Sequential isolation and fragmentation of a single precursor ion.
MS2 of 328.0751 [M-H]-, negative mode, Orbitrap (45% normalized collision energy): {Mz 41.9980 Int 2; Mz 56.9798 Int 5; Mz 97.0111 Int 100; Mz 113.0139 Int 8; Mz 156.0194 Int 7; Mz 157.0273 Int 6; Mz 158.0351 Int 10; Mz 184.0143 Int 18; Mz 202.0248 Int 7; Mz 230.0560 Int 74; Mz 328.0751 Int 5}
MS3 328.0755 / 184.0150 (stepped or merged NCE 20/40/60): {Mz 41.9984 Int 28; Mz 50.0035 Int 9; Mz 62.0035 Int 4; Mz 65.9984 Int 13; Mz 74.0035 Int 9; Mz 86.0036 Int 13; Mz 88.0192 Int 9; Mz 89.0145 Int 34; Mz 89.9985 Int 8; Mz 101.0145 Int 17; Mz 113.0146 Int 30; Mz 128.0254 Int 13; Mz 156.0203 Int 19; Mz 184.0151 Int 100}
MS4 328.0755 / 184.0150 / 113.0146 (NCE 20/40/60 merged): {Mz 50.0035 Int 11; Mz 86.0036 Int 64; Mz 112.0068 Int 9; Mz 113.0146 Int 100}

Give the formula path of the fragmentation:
C16H14N3O3S-, minus C7H12OS gives C9H2N3O2-, minus C2HNO2 gives C7HN2-
Formula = C16H15N3O3S
Smiles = c1c(NC(=O)c2cc(C)cs2)ccn2ncc(C(=O)OCC)c12
